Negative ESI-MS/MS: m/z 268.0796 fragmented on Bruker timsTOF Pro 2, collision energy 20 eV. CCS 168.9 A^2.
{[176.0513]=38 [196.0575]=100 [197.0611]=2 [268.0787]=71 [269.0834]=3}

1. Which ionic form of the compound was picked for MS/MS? [M-H]-
2. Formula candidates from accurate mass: C13H13F2NO3 (+2.0 ppm), C11H15F4NS (+2.8 ppm), C8H14ClF2N5O (+5.1 ppm), C7H14F2N5O2P (+5.8 ppm), C6H16FN7S2 (-8.9 ppm); 22 CHNOPSFCl formulas within 10 ppm
3. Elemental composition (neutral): C13H13F2NO3
4. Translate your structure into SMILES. O=C(O)CCNC(=O)C1CC1c1cc(F)ccc1F
